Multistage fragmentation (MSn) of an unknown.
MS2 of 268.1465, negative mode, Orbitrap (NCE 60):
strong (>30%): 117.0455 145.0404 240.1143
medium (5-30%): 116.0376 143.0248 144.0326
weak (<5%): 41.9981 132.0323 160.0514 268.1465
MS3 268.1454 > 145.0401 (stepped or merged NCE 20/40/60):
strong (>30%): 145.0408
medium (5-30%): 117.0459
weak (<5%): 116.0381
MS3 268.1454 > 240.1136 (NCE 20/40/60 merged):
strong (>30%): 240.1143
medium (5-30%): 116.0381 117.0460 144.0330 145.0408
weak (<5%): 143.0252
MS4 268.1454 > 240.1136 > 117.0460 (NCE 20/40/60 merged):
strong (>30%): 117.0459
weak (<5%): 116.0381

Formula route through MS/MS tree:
C16H18N3O- -(C8H13N)-> C8H5N2O-
C16H18N3O- -(C2H4)-> C14H14N3O- -(C7H9NO)-> C7H5N2-
Question: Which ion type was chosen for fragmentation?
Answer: [M-H]-
Question: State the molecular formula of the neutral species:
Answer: C16H19N3O
Question: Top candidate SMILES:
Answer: C1CCC1C1CCCN1C(=O)c1c[nH]c2cccnc12
